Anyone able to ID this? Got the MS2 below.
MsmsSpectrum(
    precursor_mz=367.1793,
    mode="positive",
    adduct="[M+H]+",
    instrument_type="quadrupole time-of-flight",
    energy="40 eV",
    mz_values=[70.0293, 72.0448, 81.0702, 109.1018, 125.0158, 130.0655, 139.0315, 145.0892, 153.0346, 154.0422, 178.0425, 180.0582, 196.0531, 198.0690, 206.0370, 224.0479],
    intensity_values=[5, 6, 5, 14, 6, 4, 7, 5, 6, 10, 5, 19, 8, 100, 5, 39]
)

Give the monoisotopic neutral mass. 366.1710. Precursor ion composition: C19H28ClN2O3+. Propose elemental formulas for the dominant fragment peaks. 224.0479 C11H11ClNO2+; 198.0690 C10H13ClNO+; 180.0582 C10H11ClN+. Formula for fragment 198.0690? C10H13ClNO+. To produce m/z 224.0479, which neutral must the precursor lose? C8H17NO. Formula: C19H27ClN2O3. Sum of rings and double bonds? 7. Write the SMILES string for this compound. CC1(C)CC(CNC(=O)N2CCOC(c3cccc(Cl)c3)C2)CCO1.
